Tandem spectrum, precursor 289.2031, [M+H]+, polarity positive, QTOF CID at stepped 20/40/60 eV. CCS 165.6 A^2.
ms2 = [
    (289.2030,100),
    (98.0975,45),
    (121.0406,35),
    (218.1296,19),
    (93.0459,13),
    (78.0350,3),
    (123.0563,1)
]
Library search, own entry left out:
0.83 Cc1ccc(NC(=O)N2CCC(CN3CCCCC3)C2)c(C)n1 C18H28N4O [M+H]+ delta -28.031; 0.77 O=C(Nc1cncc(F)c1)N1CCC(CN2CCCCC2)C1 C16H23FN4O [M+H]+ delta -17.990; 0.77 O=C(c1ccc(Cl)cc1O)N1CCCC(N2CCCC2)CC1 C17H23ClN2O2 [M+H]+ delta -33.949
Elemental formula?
C16H24N4O
Key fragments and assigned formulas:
218.1296 C12H16N3O+; 121.0406 C6H5N2O+; 98.0975 C6H12N+
What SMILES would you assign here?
Nc1ccncc1C(=O)N1CCCC(N2CCCC2)CC1
